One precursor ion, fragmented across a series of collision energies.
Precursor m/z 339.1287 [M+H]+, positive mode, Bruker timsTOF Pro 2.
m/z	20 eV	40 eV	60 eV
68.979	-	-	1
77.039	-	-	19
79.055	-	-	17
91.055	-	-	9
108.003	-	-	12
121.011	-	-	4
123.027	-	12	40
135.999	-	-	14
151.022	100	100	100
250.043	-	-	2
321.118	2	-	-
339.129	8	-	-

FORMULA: C18H18N4OS
SMILES: CCc1n[nH]c(-c2ccccc2NC(=O)c2ccccc2SC)n1
